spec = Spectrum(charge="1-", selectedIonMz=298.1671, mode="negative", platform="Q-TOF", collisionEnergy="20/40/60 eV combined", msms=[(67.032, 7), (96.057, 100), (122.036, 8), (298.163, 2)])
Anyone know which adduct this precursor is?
[M-H]-
Candidate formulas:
C16H21N5O (-0.8 ppm), C11H21F4N5 (+3.6 ppm), C13H22FN5O2 (-4.6 ppm), C15H26ClN3O (-6.9 ppm), C9H26N5O4P (+7.1 ppm); 16 CHNOPSFCl formulas within 10 ppm
Molecular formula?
C16H21N5O
Formula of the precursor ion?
C16H20N5O-
Peak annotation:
122.036 C5H4N3O-; 96.057 C4H6N3-; 67.032 C3H3N2-
Rings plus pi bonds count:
9
Inferred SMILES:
O=C(NCCN1CCc2ccccc2C1)NCc1cc[nH]n1
What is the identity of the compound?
3-[(1H-pyrazol-3-yl)methyl]-1-[2-(1,2,3,4-tetrahydroisoquinolin-2-yl)ethyl]urea
